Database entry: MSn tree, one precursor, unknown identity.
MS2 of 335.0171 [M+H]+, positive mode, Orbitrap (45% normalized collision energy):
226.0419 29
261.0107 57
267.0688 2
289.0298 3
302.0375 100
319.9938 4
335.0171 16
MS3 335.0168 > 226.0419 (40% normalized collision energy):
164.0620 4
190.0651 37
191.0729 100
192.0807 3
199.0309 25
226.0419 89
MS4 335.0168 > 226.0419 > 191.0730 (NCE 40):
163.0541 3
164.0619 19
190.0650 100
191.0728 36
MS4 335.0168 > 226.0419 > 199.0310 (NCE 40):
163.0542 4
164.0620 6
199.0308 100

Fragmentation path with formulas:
C16H13Cl2N2S+ -(C2H4ClNS)-> C14H9ClN+ -(Cl)-> C14H9N+
C16H13Cl2N2S+ -(C2H4ClNS)-> C14H9ClN+ -(CHN)-> C13H8Cl+
Which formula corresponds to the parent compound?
C16H12Cl2N2S
Candidate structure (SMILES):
CN1C(=S)CN=C(c2ccccc2Cl)c2cc(Cl)ccc21
